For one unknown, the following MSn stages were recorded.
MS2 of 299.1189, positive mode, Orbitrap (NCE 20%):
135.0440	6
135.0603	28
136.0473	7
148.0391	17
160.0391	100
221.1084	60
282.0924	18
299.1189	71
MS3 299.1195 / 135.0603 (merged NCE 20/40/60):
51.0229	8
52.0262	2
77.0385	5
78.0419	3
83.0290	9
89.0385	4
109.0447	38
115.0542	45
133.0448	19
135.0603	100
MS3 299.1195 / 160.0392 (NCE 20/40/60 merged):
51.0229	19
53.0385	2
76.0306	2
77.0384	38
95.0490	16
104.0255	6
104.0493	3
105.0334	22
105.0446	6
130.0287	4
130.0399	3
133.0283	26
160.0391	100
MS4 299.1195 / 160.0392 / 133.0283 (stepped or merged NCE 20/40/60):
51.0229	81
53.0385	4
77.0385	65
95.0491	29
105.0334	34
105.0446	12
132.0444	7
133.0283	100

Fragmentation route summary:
C17H16FN2O2+, minus C8H8N2O2 gives C9H8F+
C17H16FN2O2+, minus C8H10FN gives C9H6NO2+, minus CHN gives C8H5O2+
- Adduct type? [M+H]+
- what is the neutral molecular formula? C17H15FN2O2
- What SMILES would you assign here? NC(Cc1cccc(F)c1)CN1C(=O)c2ccccc2C1=O
